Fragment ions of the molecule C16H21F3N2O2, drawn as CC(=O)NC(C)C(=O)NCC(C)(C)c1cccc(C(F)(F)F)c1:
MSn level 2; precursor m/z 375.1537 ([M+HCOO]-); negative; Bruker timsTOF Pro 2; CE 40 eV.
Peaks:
141.067	3	C6H9N2O2-
167.068	2
187.074	100	C10H10F3-
287.137	47
329.148	11	C16H20F3N2O2-
